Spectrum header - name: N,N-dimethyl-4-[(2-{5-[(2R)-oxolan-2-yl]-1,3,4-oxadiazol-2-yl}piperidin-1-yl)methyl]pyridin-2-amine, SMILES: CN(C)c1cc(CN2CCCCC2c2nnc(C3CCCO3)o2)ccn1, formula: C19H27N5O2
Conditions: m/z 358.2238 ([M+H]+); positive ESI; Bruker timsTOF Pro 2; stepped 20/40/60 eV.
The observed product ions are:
**Large (over 30%)** 218.166 [C13H20N3+] / 358.225 [C19H28N5O2+]
**Medium (5 to 30%)** 106.066 [C7H8N+] / 120.069 [C7H8N2+] / 135.092 [C8H11N2+]
**Small (up to 5%)** 94.066 [C6H8N+] / 123.092 [C7H11N2+] / 173.108 [C11H13N2+]
